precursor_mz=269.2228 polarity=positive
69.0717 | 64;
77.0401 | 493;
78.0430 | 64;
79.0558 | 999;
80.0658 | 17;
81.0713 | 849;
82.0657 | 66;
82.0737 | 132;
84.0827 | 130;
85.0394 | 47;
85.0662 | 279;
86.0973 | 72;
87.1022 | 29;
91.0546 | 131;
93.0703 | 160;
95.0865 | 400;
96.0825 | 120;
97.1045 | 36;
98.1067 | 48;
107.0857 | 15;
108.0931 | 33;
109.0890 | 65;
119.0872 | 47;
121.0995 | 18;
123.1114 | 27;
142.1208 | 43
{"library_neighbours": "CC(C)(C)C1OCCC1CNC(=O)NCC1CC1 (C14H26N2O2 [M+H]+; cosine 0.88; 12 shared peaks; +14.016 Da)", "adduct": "[M+H]+", "formula": "C15H28N2O2", "fragments": "95.0865 C7H11+, 93.0703 C7H9+, 85.0662 C5H9O+, 81.0713 C6H9+, 79.0558 C6H7+", "smiles": "CC(C)(C)C1OCCC1CNC(=O)NCC1CC1C", "instrument": "Bruker timsTOF Pro 2", "collision_energy": "60 eV", "ccs": "169.7"}
